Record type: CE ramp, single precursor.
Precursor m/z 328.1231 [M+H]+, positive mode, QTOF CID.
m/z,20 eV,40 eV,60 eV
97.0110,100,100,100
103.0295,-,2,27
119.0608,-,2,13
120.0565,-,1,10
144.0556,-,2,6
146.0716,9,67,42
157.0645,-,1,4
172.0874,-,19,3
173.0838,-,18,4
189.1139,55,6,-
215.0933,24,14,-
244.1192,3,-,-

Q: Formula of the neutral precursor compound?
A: C16H17N5OS
Q: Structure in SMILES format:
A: N#Cc1ccnc(N2CCN(C(=O)NCc3cccs3)CC2)c1
Q: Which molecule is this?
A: 4-(4-cyanopyridin-2-yl)-N-[(thiophen-2-yl)methyl]piperazine-1-carboxamide
